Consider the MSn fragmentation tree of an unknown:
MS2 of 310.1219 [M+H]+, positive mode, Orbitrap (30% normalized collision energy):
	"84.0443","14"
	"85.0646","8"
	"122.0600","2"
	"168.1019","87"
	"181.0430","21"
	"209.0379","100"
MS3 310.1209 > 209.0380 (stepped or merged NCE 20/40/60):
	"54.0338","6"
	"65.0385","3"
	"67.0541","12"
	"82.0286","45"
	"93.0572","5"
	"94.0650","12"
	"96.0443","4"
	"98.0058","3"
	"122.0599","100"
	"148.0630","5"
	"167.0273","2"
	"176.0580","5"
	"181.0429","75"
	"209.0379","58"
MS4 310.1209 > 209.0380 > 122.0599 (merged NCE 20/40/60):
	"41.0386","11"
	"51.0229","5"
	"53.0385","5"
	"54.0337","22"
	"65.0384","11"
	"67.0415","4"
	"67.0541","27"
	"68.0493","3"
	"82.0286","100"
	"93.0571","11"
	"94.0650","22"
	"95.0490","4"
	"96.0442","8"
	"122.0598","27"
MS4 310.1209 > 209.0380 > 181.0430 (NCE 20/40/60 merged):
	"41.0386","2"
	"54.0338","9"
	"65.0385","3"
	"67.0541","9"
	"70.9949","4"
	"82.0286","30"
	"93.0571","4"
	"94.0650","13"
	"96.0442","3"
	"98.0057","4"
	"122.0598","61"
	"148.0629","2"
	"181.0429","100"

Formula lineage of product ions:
C14H20N3O3S+ -(C5H11NO)-> C9H9N2O2S+ -(C2HNOS)-> C7H8NO+
C14H20N3O3S+ -(C5H11NO)-> C9H9N2O2S+ -(CO)-> C8H9N2OS+
1. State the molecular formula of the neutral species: C14H19N3O3S
2. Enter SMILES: Cc1cnc2n(c1=O)C(CC(=O)NCC1CCCO1)CS2
